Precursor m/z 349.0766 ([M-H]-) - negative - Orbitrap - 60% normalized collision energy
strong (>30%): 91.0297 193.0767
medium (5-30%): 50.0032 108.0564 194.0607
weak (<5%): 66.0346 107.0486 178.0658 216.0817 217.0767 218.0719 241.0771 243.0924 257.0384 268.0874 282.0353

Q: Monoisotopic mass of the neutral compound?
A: 350.0837
Q: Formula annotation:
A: C18H14N4O2S
Q: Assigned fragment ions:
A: 108.0564 C5H6N3-, 91.0297 C5H3N2-
Q: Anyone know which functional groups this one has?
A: nitrile; sulfonamide; benzene ring; pyridine
Q: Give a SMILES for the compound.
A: N#Cc1ccc(-c2ccc(S(=O)(=O)Nc3cccc(N)n3)cc2)cc1
